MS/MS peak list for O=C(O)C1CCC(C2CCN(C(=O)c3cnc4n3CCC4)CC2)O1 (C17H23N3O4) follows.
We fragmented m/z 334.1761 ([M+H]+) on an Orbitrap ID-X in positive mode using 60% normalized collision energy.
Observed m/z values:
135.0553 999
306.1816 465
109.0760 149
87.0441 125
137.0710 121
69.0335 109
153.0660 100
334.1764 83
